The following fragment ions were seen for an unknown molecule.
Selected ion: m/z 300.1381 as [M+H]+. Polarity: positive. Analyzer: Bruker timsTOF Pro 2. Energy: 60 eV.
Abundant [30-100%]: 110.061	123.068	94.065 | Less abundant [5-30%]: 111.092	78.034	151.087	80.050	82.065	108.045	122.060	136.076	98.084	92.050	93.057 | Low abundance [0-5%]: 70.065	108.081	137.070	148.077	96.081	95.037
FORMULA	C13H21N3O3S
SMILES	Cn1ccc(CN2CCCN(S(C)(=O)=O)CC2)cc1=O
